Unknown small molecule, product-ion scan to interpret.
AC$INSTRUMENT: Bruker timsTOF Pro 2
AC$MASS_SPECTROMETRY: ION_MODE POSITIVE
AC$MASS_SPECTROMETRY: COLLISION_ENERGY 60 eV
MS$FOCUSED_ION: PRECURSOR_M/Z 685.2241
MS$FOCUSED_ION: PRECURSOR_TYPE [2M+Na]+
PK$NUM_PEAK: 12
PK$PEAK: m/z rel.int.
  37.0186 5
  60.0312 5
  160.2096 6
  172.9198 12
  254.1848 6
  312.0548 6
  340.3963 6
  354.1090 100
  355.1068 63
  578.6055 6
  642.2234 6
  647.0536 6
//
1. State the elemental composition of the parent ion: C28H38F4N6NaO4S2+
2. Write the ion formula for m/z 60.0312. CH4N2O+
3. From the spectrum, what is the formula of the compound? C14H19F2N3O2S
4. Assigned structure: CC1(C)CCc2sc(NC(=O)N3CCOCC(F)(F)C3)nc21
